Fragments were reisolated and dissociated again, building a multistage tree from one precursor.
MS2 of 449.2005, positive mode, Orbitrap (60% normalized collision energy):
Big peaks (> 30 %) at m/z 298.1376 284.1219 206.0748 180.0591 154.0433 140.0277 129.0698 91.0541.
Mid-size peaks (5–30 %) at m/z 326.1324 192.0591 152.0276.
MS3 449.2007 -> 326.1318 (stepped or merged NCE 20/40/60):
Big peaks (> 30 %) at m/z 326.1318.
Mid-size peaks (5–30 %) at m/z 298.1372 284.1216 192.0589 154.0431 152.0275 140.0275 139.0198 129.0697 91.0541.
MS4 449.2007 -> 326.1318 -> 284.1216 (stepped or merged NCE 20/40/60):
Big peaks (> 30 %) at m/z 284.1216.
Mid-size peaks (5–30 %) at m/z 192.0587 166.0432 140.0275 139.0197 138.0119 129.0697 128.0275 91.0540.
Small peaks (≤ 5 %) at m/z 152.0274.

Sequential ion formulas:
C25H29N4O2S+ -(C7H9NO)-> C18H20N3OS+ -(C2H2O)-> C16H18N3S+
Ion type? [M+H]+
Elemental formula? C25H28N4O2S
Proposed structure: COc1ccccc1NC(=O)CSc1nccnc1N1CCC(Cc2ccccc2)CC1
